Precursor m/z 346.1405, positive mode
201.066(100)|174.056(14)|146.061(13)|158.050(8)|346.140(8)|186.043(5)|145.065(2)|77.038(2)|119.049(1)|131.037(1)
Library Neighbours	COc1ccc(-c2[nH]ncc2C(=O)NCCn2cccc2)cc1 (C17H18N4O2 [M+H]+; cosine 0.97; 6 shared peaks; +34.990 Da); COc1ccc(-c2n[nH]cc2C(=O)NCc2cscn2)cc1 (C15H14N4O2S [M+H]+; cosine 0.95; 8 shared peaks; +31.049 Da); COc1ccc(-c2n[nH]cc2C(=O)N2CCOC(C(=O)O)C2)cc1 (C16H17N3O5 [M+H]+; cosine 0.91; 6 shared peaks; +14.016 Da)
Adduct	[M+H]+
Formula	C17H19N3O5
Smiles	COc1ccc(-c2n[nH]cc2C(=O)N2CCOC(CC(=O)O)C2)cc1
Instrument	Bruker timsTOF Pro 2
Collision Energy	20/40/60 eV combined
Ccs	180.7
